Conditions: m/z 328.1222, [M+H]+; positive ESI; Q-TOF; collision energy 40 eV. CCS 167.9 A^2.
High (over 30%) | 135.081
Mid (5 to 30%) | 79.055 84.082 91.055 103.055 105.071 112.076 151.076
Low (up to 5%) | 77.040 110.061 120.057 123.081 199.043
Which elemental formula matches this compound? C15H21NO5S. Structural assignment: c1(C)cc(OC)cc(C)c1S(=O)(=O)N(C)C1CC(C(=O)O)C1. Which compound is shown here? (1s,3s)-3-(N-methyl-4-methoxy-2,6-dimethylbenzenesulfonamido)cyclobutane-1-carboxylic acid.
